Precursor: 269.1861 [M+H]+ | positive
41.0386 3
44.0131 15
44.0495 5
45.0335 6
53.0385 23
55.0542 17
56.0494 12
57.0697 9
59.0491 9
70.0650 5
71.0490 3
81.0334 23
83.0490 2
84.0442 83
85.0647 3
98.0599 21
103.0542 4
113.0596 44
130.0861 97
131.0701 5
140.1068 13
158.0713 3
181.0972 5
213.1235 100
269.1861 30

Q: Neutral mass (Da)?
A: 268.1787
Q: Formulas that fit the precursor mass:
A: C14H24N2O3 (+0.5 ppm), C7H24N8OS (-2.1 ppm), C9H25ClN6O (+3.7 ppm), C11H25FN2O4 (-3.8 ppm), C8H25N6O2P (+4.3 ppm); 6 CHNOPSFCl formulas within 5 ppm
Q: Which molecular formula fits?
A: C14H24N2O3
Q: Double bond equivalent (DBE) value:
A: 4
Q: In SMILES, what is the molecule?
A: COCC1(C(=O)NC2CC(=O)N(C(C)(C)C)C2)CC1
Q: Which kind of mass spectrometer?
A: Orbitrap ID-X, MSn scans merged into one pseudo-MS2
Q: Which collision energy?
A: NCE 15/20/30/40/60 merged
